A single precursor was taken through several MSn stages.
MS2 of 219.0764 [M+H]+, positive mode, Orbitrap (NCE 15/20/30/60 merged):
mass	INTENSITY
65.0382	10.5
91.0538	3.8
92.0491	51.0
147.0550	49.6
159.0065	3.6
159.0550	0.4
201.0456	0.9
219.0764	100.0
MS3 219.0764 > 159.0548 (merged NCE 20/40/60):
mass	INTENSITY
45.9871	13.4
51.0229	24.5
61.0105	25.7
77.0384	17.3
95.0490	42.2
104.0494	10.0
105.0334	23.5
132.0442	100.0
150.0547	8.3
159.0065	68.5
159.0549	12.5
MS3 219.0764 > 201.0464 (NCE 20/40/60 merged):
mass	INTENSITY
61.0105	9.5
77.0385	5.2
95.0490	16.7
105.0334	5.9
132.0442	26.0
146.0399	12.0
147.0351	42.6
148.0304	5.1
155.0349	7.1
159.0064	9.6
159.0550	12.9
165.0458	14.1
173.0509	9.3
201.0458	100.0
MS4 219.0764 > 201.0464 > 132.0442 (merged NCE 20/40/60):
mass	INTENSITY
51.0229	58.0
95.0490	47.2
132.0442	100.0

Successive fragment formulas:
C11H11N2O3+ -(C2H4O2)-> C9H7N2O+
{"formula": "C11H10N2O3", "smiles": "O=C(O)CCn1ncc(=O)c2ccccc21"}
